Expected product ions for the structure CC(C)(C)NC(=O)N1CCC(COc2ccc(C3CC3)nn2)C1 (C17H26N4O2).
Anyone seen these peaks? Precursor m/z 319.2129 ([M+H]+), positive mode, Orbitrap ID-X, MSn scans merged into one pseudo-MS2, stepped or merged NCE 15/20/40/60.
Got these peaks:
strong (>30%): 55.0542 84.0807 127.0866 183.1493
medium (5-30%): 42.0338 56.0494 57.0699 67.0541 73.0395 110.0600 220.1446 319.2130
weak (<5%): 41.0386 56.0131 263.1506
